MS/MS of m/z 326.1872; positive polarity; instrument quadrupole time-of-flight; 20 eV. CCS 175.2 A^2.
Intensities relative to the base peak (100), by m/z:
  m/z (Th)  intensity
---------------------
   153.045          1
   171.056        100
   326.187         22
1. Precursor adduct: [M+H]+
2. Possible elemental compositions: C14H26F3N3S (-0.1 ppm), C19H23N3O2 (+2.8 ppm), C9H21F2N9O2 (+4.0 ppm), C15H29ClFNO3 (-6.4 ppm); 27 CHNOPSFCl formulas within 10 ppm
3. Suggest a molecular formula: C19H23N3O2
4. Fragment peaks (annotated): 171.056 C10H7N2O+
5. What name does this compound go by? 6-cyclobutyl-4-[2-(1H-pyrazol-4-yl)benzoyl]-1,4-oxazepane
6. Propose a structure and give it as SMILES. c1[nH]ncc1-c1ccccc1C(=O)N1CCOCC(C2CCC2)C1
